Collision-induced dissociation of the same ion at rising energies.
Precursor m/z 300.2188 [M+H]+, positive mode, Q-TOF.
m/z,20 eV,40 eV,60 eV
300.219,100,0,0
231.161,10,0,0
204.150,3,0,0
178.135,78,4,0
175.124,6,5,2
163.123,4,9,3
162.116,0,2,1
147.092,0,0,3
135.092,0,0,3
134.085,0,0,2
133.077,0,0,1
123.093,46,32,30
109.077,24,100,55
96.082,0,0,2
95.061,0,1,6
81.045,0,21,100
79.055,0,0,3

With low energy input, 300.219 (C17H26N5+) is the prominent product ion; with high energy input, 81.045 (C4H5N2+) is.
1. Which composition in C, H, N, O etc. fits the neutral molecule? C17H25N5
2. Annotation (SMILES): CCn1nccc1CN1CCCC1c1nc2c([nH]1)CCCC2
